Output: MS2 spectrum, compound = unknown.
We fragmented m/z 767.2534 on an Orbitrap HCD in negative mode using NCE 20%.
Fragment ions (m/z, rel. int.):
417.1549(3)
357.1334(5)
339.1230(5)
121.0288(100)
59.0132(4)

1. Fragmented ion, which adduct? [M+HCOO]-
2. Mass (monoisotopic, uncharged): 722.2575
3. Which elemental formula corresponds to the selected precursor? C39H43O16-
4. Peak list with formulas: 121.0288 C7H5O2-, 59.0132 C2H3O2-
5. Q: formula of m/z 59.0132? C2H3O2-
6. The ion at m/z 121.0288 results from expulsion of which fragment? C32H38O14
7. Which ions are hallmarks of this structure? 59.0132 = acetate or sugar cross-ring ion
8. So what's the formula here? C38H42O14
9. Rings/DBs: 18
10. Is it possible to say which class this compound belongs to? Organic acids and derivatives / Carboxylic acids and derivatives
11. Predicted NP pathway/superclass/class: Terpenoids / Diterpenoids / Jatrophane diterpenoids
12. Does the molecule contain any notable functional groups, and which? ester, ketone, alcohol, benzene ring, epoxide
13. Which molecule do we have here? Kansuinine B
14. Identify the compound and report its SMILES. C=C1C(OC(=O)c2ccccc2)C(O)C(=O)C(C)(C)C2OC2C(C)C(=O)C2(OC(C)=O)C(C1OC(=O)c1ccccc1)C(OC(C)=O)C(C)(O)C2O
